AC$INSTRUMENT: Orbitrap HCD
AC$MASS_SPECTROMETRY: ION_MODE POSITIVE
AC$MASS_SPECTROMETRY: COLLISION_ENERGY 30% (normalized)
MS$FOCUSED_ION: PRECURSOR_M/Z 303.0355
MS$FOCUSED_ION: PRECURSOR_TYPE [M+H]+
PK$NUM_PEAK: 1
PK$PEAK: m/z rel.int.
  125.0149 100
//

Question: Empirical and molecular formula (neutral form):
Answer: C15H11ClN2OS
Question: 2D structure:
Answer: O=c1nc(SCc2cccc(Cl)c2)[nH]c2ccccc12
